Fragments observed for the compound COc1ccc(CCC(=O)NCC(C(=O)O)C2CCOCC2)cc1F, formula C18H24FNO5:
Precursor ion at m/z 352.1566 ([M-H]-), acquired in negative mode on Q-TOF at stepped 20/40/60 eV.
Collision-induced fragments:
[137.0411, 0.399];[172.0981, 0.230];[181.0545, 0.122];[196.0786, 0.465];[352.1574, 1.000]
Collision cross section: 183.0
